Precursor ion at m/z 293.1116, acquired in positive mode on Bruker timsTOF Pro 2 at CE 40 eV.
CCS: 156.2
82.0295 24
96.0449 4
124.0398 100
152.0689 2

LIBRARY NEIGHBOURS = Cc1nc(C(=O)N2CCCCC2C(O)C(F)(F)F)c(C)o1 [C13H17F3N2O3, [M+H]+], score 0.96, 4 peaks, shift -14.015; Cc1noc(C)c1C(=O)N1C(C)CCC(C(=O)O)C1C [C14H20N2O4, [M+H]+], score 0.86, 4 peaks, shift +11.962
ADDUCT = [M+H]+
CANDIDATE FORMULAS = C12H15F3N2O3 (+2.9 ppm), C12H18F2N2O2S (-4.7 ppm), C6H16F3N6O2P (+6.4 ppm), C7H18F2N4O4S (+9.0 ppm); 37 CHNOPSFCl formulas within 10 ppm
FORMULA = C12H15F3N2O3
FRAGMENTS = 124.0398 C6H6NO2+; 96.0449 C5H6NO+
SMILES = o1c(C)nc(C(=O)N2CCCC(O)(C(F)(F)F)C2)c1C
